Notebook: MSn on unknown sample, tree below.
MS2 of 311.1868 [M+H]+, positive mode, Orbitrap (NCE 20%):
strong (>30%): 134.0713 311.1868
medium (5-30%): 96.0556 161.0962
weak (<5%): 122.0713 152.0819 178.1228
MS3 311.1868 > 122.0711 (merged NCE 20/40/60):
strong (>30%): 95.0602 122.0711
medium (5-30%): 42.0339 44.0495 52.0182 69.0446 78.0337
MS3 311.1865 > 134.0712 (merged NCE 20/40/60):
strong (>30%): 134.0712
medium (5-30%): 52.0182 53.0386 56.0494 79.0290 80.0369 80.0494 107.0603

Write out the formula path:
C18H23N4O+ -(C12H15NO)-> C6H8N3+
C18H23N4O+ -(C11H15NO)-> C7H8N3+
1. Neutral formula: C18H22N4O
2. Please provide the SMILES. CC(C)(C)c1ccc(C(=O)N2CC(Nc3ccncn3)C2)cc1
